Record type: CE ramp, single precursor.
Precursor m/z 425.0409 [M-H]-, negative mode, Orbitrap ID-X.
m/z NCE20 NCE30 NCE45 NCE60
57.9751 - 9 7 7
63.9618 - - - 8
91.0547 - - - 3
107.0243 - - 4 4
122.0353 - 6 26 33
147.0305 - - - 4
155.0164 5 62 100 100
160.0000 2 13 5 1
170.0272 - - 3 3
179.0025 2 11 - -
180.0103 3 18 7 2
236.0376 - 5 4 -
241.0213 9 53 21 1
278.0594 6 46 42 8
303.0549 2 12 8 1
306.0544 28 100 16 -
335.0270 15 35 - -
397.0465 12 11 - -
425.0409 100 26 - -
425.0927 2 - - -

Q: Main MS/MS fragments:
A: 397.0465 C15H17N4O3S3-; 335.0270 C13H11N4O3S2-; 241.0213 C8H9N4OS2-; 160.0000 C4H6N3S2-
Q: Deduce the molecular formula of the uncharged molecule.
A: C16H18N4O4S3
Q: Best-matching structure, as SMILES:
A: CCSc1nnc(NC(=O)C2CCC(=O)N2S(=O)(=O)c2ccc(C)cc2)s1
Q: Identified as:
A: N-[5-(ETHYLSULFANYL)-1,3,4-THIADIAZOL-2-YL]-1-(4-METHYLBENZENESULFONYL)-5-OXOPYRROLIDINE-2-CARBOXAMIDE
